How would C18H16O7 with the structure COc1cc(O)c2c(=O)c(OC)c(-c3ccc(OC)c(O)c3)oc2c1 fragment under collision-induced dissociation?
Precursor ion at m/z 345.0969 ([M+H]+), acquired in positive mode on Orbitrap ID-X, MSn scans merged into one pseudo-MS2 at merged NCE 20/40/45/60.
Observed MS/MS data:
strong [30-100%]:
315.050 [C16H11O7+]; 330.073 [C17H14O7+]; 345.096 [C18H17O7+]
medium [5-30%]:
188.047 [C11H8O3+]; 216.042; 231.065; 259.060; 287.055 [C15H11O6+]
weak [0-5%]:
171.044 [C11H7O2+]; 203.070; 244.036; 272.031; 329.065 [C17H13O7+]
